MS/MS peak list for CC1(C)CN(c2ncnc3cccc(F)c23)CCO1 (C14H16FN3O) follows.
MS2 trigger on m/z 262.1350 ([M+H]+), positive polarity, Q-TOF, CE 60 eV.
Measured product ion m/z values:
**> 30 %** 95.030, 109.045, 122.041, 126.035, 136.050, 146.041, 147.038, 149.052, 163.067, 170.072
**5–30 %** 135.049, 164.066
